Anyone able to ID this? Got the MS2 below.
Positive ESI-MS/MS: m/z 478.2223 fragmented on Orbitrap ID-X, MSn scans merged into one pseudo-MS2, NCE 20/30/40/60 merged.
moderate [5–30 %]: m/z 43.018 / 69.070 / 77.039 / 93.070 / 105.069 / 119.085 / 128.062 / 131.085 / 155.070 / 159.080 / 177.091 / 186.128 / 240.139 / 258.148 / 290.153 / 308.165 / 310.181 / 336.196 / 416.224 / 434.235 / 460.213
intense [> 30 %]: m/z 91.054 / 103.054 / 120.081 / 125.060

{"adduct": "[M+H-H2O]+", "formula": "C28H33NO7", "smiles": "CC1CC=CC2C3OC3(C)C(C)C3C(Cc4ccccc4)NC(=O)C23OC(=O)OC=CC(C)(O)C1=O"}
